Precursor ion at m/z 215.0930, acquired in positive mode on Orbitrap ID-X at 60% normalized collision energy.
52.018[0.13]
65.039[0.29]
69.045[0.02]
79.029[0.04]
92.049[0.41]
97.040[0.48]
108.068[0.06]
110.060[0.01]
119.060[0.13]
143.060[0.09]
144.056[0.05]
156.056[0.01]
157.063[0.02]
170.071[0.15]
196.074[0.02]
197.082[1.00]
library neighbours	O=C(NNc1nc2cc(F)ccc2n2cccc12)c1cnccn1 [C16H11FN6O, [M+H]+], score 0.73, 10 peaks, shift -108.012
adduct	[M+H]+
formula	C11H10N4O
smiles	Nc1ccccc1NC(=O)c1cnccn1
name	BG45
